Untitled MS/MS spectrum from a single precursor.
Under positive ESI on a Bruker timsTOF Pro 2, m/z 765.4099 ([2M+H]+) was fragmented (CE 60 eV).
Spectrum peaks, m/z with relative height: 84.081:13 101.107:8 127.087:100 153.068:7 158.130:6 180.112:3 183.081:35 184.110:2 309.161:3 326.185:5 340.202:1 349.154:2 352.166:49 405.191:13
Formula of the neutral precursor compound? C21H26N4O3. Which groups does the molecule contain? urea; benzene ring; piperidine. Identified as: 4-[(methylcarbamoyl)amino]-N-[(3-phenoxyphenyl)methyl]piperidine-1-carboxamide. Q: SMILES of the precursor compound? CNC(=O)NC1CCN(C(=O)NCc2cccc(Oc3ccccc3)c2)CC1.
